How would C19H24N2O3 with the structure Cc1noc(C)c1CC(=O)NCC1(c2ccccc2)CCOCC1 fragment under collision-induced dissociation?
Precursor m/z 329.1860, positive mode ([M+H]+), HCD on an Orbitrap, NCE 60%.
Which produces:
[
    68.049	690 C4H6N+
    70.065	162 C4H8N+
    91.054	1000 C7H7+
    105.070	176 C8H9+
    110.060	568 C6H8NO+
    117.070	96 C9H9+
    129.070	769 C10H9+
    131.085	161 C10H11+
    138.055	107 C7H8NO2+
    142.078	132 C11H10+
    150.091	104
]
